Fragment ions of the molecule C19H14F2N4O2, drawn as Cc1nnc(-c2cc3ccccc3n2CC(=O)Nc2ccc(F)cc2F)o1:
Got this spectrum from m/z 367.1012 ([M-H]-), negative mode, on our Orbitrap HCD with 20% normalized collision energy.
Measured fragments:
- BIG PEAKS [>30%]: 305.083 [C17H10FN4O-]	347.094 [C19H12FN4O2-]	367.100 [C19H13F2N4O2-]
- MID-SIZE PEAKS [5-30%]: 262.078	277.082	141.045 [C9H5N2-]
- SMALL PEAKS [<5%]: 250.077	41.998 [CNO-]	136.020 [C7H3FNO-]
